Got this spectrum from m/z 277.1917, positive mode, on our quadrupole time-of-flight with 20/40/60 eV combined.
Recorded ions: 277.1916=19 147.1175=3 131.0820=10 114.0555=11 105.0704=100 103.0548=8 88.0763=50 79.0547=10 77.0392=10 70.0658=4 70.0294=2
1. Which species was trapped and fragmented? [M+H]+
2. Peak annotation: 131.0820 C5H11N2O2+; 114.0555 C5H8NO2+; 105.0704 C8H9+; 103.0548 C8H7+; 88.0763 C4H10NO+; 79.0547 C6H7+; 77.0392 C6H5+; 70.0658 C4H8N+
3. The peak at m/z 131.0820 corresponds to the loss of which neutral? C11H14
4. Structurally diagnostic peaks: 77.0392 = phenyl
5. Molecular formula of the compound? C16H24N2O2
6. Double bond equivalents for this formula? 6
7. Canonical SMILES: CCC(Cc1ccc(C)cc1)NC(=O)N1CCOCC1
